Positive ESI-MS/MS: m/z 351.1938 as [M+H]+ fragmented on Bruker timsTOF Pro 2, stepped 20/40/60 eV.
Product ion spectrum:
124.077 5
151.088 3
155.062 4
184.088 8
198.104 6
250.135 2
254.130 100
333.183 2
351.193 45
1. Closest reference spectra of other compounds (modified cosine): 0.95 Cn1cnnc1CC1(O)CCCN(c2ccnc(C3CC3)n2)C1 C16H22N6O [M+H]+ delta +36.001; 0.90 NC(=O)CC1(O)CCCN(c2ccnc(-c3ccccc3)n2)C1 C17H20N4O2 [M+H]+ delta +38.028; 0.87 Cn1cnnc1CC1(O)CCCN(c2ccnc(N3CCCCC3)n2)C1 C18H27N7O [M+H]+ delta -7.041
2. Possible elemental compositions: C18H27ClN4O (-2.3 ppm), C19H22N6O (+2.9 ppm), C23H26O3 (-4.8 ppm), C16H28F2N2O2S (+7.3 ppm); 41 CHNOPSFCl formulas within 10 ppm
3. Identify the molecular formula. C19H22N6O
4. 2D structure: Cn1cnnc1CC1(O)CCCN(c2ccnc(-c3ccccc3)n2)C1
